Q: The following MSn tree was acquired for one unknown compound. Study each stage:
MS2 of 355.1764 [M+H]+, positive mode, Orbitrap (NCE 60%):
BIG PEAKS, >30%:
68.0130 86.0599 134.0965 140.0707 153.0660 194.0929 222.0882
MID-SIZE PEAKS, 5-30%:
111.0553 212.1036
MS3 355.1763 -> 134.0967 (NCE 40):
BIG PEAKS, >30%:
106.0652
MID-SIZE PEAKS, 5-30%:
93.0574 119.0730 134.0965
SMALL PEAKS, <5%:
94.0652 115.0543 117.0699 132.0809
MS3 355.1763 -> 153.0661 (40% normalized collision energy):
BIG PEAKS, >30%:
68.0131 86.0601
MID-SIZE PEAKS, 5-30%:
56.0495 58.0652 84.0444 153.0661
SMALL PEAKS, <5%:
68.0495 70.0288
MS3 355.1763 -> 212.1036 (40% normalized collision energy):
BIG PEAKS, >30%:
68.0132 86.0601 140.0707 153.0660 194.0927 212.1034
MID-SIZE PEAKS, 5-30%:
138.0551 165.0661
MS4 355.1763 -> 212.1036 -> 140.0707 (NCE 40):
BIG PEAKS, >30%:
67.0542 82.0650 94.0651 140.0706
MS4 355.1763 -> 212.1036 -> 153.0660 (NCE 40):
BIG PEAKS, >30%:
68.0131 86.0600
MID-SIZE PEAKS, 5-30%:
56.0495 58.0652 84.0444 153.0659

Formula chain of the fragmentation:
C19H23N4O3+ -(C10H11N3O3)-> C9H12N+
Q: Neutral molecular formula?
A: C19H22N4O3
Q: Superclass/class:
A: Organoheterocyclic compounds > Indoles and derivatives
Q: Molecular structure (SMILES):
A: CC1Cc2ccccc2N1C(=O)Cc1nc(=O)cc(N2CCOCC2)[nH]1
